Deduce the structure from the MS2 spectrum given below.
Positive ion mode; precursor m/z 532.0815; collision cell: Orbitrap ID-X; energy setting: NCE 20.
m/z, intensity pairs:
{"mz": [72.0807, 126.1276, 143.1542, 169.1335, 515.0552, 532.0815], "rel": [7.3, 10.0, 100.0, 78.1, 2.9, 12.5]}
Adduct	[M+H]+
Neutral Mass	531.0751
Fragments	169.1335 C9H17N2O+; 143.1542 C8H19N2+; 126.1276 C8H16N+; 72.0807 C4H10N+
Formula	C20H24BrF2N5O3S
Smiles	NC(=O)c1c(OCc2c(F)cc(Br)cc2F)nsc1NC(=O)NCCCCN1CCCC1
